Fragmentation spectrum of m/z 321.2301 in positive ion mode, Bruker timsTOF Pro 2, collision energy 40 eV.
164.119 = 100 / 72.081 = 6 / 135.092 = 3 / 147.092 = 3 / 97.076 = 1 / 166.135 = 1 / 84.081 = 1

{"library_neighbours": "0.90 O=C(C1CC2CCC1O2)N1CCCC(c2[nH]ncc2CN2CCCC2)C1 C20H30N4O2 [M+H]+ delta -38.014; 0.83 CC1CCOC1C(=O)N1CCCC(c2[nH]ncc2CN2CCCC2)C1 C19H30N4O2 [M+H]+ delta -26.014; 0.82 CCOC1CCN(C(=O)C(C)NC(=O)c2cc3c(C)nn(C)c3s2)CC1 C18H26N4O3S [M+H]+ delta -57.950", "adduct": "[M+H]+", "candidate_formulas": "C16H33ClN2O2 (-0.7 ppm), C10H28N10S (+2.8 ppm), C17H28N4O2 (+5.0 ppm), C12H26F2N8 (-6.3 ppm), C16H32O6 (+9.2 ppm); 12 CHNOPSFCl formulas within 10 ppm", "formula": "C17H28N4O2", "smiles": "COCCC(=O)N1CCCC(c2[nH]ncc2CN2CCCC2)C1", "name": "3-methoxy-1-(3-{4-[(pyrrolidin-1-yl)methyl]-1H-pyrazol-5-yl}piperidin-1-yl)propan-1-one"}
